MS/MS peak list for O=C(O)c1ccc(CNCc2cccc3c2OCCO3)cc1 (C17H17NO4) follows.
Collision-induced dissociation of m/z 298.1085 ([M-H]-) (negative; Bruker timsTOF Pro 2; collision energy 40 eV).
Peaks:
{"ions": [[92.0262, 2, "C6H4O-"], [108.0210, 4, "C6H4O2-"], [109.0297, 11, "C6H5O2-"], [121.0325, 4], [122.0380, 100, "C7H6O2-"], [123.0452, 73, "C7H7O2-"], [134.0253, 2, "C7H4NO2-"], [136.0411, 23, "C7H6NO2-"], [162.0563, 3, "C9H8NO2-"], [228.1035, 73, "C14H14NO2-"]]}
Collision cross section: 171.3
